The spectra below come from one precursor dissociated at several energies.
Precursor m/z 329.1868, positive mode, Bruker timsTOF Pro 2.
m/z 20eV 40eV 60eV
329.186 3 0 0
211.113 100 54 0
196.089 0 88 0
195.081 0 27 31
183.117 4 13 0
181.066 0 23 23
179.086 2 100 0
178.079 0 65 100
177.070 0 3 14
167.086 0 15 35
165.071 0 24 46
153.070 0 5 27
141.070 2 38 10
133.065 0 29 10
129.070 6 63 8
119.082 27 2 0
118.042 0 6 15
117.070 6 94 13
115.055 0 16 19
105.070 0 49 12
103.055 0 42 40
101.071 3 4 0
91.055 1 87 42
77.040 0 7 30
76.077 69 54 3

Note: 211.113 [C15H15O+] is the top peak at low CE, replaced by 178.079 [C14H10+] once the energy is high.
- What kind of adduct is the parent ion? [M+H]+
- Determine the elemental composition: C19H24N2O3
- Deduced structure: COc1cccc(CC(NC(=O)NCC(C)O)c2ccccc2)c1
